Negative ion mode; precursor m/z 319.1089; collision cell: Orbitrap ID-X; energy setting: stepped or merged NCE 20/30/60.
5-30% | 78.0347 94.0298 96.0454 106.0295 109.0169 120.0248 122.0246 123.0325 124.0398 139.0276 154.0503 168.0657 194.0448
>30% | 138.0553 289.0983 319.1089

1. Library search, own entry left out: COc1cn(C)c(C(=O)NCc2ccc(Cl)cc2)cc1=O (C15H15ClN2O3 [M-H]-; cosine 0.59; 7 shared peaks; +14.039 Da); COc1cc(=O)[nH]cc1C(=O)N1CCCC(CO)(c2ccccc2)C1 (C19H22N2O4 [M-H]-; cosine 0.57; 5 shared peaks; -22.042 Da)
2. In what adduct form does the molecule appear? [M-H]-
3. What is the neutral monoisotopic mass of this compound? 320.1172
4. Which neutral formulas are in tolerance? C17H18F2N2S (+0.9 ppm), C16H17FN2O4 (-3.3 ppm), C10H22ClFN2O6 (+3.5 ppm), C8H19ClF2N6O3 (-4.2 ppm); 28 CHNOPSFCl formulas within 5 ppm
5. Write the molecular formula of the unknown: C16H17FN2O4
6. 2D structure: COc1cn(CC(=O)NCc2ccc(F)cc2)c(CO)cc1=O
